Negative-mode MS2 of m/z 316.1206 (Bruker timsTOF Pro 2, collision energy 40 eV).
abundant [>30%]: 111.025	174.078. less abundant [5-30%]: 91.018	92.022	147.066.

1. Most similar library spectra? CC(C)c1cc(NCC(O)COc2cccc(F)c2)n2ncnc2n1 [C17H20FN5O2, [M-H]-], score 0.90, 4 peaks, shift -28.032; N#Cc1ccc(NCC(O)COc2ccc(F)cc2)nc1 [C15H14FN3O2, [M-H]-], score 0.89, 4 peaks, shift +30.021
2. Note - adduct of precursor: [M-H]-
3. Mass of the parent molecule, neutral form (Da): 317.1288
4. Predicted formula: C15H16FN5O2
5. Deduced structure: Cc1cc(NCC(O)COc2cccc(F)c2)n2ncnc2n1
